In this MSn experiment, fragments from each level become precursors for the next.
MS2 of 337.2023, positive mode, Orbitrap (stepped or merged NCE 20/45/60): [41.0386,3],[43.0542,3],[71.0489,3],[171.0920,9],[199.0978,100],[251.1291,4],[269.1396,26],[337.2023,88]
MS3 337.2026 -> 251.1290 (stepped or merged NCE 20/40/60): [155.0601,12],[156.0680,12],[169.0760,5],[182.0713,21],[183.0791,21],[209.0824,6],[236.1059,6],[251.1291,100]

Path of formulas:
C20H25N4O+ -(C5H10O)-> C15H15N4+
1. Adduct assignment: [M+H]+
2. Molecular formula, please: C20H24N4O
3. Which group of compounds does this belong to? Organoheterocyclic compounds > Quinolines and derivatives > Aminoquinolines and derivatives
4. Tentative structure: CCCc1nc(-c2cc3ccc(C)cc3nc2NC2CCCC2)no1
